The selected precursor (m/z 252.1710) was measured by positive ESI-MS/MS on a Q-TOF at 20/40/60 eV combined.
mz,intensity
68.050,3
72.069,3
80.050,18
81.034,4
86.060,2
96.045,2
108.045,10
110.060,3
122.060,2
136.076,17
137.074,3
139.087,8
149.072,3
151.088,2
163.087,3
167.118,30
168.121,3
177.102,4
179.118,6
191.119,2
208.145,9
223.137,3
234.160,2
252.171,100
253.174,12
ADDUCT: [M+H]+
PRECURSOR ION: C13H22N3O2+
FRAGMENTS: 208.145 C11H18N3O+; 179.118 C10H15N2O+; 167.118 C9H15N2O+; 139.087 C7H11N2O+; 136.076 C8H10NO+; 108.045 C6H6NO+; 81.034 C5H5O+; 80.050 C5H6N+
FORMULA: C13H21N3O2
GROUPS: alcohol, secondary amine, tertiary amine, pyridine, pyrrolidine
SMILES: CCOc1cccc(CN(C)C2CNCC2O)n1
